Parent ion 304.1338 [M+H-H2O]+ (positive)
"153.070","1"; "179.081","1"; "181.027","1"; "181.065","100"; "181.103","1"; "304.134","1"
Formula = C20H19NO3
Fragments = 181.065 C13H9O+
Smiles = CC(O)(CNC(=O)c1ccc(-c2ccccc2)cc1)c1ccco1
Instrument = Orbitrap ID-X
Collision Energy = 30% (normalized)
